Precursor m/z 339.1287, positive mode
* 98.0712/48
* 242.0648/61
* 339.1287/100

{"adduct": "[M+H]+", "formula": "C15H19FN4O2S", "fragments": "242.0648 C11H13FNO2S+; 98.0712 C4H8N3+", "name": "2-(4-ETHYL-4H-1,2,4-TRIAZOL-3-YL)-1-(2-FLUOROBENZENESULFONYL)PIPERIDINE", "smiles": "CCn1cnnc1C1CCCCN1S(=O)(=O)c1ccccc1F", "instrument": "Orbitrap ID-X", "collision_energy": "NCE 20%"}
